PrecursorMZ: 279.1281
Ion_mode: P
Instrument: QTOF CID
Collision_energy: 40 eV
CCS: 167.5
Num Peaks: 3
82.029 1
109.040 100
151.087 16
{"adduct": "[M+H]+", "candidate_formulas": "C14H24Cl2O (+1.4 ppm), C13H18N4OS (+2.5 ppm), C12H23ClN2OS (-4.1 ppm), C11H20FN2O3P (+4.6 ppm), C10H22N4OS2 (-9.6 ppm); 21 CHNOPSFCl formulas within 10 ppm", "formula": "C13H18N4OS", "fragments": "151.087 C8H11N2O+; 109.040 C5H5N2O+", "smiles": "Cc1nn(C(C)C)cc1C(=O)N(C)Cc1nccs1"}
